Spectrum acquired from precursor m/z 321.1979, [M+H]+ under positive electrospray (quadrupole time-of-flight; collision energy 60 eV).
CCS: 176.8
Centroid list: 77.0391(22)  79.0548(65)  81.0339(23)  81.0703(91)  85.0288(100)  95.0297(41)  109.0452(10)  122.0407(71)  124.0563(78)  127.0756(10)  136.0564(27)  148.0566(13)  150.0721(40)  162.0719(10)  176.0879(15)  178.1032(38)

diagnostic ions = 77.0391 = phenyl
formula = C18H25FN2O2
groups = amide; aniline nitrogen; benzene ring; piperidine; aryl fluoride
smiles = O=C(CCC1CCCO1)NC1CCN(c2cccc(F)c2)CC1
